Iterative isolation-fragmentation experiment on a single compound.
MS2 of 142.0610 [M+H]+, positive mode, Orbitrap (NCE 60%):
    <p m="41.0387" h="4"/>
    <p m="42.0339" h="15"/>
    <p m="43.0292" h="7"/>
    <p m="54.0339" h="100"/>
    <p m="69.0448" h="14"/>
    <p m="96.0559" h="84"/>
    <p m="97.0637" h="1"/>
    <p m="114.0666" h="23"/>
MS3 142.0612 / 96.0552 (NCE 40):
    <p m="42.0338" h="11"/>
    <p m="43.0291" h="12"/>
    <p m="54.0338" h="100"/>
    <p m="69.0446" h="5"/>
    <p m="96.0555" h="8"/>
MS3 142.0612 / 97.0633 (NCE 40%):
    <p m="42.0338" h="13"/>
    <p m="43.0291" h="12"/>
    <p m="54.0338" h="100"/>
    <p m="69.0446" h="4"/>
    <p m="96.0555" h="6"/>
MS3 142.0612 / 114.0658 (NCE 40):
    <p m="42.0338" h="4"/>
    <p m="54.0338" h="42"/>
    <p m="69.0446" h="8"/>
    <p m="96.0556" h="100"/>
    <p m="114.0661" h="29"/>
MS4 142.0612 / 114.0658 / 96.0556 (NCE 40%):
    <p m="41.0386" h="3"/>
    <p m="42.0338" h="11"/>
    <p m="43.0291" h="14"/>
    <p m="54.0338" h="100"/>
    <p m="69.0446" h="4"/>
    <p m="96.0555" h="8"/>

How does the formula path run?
C5H8N3O2+, minus CH2O2 gives C4H6N3+
C5H8N3O2+, minus CHO2 gives C4H7N3+
C5H8N3O2+, minus CO gives C4H8N3O+, minus H2O gives C4H6N3+
{"formula": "C5H7N3O2", "smiles": "Cn1ncnc1CC(=O)O"}
